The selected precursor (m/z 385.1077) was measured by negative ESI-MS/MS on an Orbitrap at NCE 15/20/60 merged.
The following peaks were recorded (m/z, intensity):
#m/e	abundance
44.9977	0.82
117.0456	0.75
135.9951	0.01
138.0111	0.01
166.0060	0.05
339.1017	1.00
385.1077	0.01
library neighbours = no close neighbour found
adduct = [M+HCOO]-
neutral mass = 340.1091
candidate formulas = C18H17ClN4O (+1.2 ppm), C9H18F5N4O2P (+2.2 ppm), C8H15ClF2N10O (+2.4 ppm), C18H16F4O2 (+2.5 ppm); 43 CHNOPSFCl formulas within 5 ppm
formula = C18H17ClN4O
precursor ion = C19H18ClN4O3-
fragments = 339.1017 C18H16ClN4O-, 166.0060 C8H5ClNO-, 117.0456 C7H5N2-
neutral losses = CH2O2 (formic acid from the adduct) to 339.1017
rdbe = 12
smiles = O=C(NCc1ccc(Cl)cc1)N1CC(n2cnc3ccccc32)C1
